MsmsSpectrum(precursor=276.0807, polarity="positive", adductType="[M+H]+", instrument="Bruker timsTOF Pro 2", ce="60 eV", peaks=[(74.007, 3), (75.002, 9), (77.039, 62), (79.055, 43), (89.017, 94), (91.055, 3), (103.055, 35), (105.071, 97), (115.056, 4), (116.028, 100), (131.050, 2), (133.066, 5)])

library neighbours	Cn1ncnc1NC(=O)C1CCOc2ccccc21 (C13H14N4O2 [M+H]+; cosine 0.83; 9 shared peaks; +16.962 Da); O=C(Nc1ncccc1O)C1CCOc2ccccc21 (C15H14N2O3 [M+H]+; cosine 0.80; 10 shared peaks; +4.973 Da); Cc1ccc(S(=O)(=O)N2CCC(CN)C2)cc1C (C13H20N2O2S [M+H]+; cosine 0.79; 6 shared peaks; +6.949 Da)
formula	C13H13N3O2S
smiles	O1CC(C(=O)Nc2nc(C)ns2)Cc2ccccc21
